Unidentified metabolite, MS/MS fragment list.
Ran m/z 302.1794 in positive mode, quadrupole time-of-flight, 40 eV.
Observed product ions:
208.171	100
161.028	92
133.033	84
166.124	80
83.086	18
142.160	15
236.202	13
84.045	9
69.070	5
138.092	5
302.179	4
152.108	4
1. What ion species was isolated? [M+H]+
2. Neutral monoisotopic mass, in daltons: 301.1712
3. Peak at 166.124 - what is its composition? C10H16NO+
4. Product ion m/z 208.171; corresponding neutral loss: C2H6O2S
5. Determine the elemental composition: C15H27NO3S
6. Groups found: amide, pyrrolidine
7. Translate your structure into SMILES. CC(C)(CC)C1CCCN1C(=O)CC1CCS(=O)(=O)C1
